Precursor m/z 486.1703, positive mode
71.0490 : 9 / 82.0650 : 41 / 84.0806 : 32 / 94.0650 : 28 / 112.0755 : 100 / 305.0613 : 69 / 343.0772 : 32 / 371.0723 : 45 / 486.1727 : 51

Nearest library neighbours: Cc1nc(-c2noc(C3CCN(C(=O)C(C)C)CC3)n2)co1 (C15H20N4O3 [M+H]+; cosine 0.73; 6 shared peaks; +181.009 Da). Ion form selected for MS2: [M+H]+. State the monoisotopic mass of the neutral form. 485.1630. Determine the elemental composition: C24H25ClFN5O3. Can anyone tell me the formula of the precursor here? C24H26ClFN5O3+. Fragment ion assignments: 112.0755 C6H10NO+; 84.0806 C5H10N+; 82.0650 C5H8N+. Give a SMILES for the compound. CN(C)CC=CC(=O)Nc1cc2c(Nc3ccc(F)c(Cl)c3)ncnc2cc1OC1CCOC1. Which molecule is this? Afatinib. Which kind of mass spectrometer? Orbitrap ID-X. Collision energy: stepped or merged NCE 20/45/60.
